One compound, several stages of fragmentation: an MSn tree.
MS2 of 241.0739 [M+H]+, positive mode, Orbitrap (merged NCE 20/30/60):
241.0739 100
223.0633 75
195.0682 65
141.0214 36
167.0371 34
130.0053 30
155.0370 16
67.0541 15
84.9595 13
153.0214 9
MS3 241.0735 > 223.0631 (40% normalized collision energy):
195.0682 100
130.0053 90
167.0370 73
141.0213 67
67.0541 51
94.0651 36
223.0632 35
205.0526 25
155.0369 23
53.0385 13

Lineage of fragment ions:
C11H14ClN2O2+ -(H2O)-> C11H12ClN2O+
1. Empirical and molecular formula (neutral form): C11H13ClN2O2
2. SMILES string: O=C(O)C1CCCN(c2ncccc2Cl)C1
